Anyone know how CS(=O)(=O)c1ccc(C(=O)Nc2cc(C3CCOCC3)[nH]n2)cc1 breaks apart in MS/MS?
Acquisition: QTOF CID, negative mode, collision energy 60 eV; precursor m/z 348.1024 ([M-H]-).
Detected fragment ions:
strong (>30%): 147.044 162.068 [C8H8N3O-] 174.068 [C9H8N3O-] 192.078 [C9H10N3O2-] 212.083 [C12H10N3O-]
medium (5-30%): 78.987 [CH3O2S-] 134.036 [C6H4N3O-] 139.993 155.017 [C7H7O2S-] 184.052 [C10H6N3O-] 269.117 [C15H15N3O2-]
weak (<5%): 240.077 [C13H10N3O2-]
CCS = 191.2
